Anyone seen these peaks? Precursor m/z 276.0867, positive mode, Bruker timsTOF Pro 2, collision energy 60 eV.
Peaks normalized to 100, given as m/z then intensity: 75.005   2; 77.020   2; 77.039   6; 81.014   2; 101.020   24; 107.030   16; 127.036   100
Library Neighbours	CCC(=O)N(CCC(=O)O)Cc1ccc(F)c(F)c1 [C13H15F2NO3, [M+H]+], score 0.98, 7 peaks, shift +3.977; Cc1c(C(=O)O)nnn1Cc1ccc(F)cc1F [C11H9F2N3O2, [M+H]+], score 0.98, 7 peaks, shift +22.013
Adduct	[M+H]+
Neutral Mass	275.0792
Formula	C12H15F2NO2S
Precursor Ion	C12H16F2NO2S+
Fragments	127.036 C7H5F2+, 77.039 C6H5+
Smiles	O=S1(=O)CCCC1CNCc1c(F)cccc1F
Name	2-({[(2,6-difluorophenyl)methyl]amino}methyl)-1lambda6-thiolane-1,1-dione
